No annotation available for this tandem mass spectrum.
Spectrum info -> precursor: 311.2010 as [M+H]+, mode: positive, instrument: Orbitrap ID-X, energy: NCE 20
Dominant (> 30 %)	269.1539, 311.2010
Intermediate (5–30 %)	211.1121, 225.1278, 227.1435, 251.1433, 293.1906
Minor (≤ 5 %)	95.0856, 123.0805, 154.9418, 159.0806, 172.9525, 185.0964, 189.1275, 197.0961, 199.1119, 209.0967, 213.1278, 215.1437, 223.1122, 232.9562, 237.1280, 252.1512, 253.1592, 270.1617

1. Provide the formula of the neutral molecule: C21H26O2
2. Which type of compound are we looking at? Steroids and steroid derivatives / Estrane steroids
3. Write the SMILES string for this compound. C1(=O)C=C2CCC3C(=C2CC1)C=CC1(C)C3CCC1(O)CC=C
4. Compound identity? Altrenogest
